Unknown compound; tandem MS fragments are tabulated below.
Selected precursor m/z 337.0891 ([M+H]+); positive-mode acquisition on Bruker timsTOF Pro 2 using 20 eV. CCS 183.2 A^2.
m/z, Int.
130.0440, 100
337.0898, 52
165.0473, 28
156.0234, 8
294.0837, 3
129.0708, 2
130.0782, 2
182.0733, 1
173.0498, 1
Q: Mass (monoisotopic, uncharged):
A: 336.0812
Q: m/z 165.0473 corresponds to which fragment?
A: C10H10Cl+
Q: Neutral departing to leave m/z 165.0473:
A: C5H8N4OS
Q: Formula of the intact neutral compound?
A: C15H17ClN4OS
Q: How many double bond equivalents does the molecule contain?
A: 9
Q: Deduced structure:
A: C(=O)(Nc1nnc(CC)s1)NC(c1ccc(Cl)cc1)C1CC1
Q: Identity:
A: 1-[(4-chlorophenyl)(cyclopropyl)methyl]-3-(5-ethyl-1,3,4-thiadiazol-2-yl)urea
